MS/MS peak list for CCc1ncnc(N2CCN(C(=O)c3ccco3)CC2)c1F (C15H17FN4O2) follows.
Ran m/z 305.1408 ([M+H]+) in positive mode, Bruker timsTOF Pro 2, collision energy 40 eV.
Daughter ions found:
164.071 [999][C9H10NO2+] 95.014 [756][C5H3O2+] 168.094 [107][C8H11FN3+] 141.083 [62] 305.142 [46][C15H18FN4O2+]
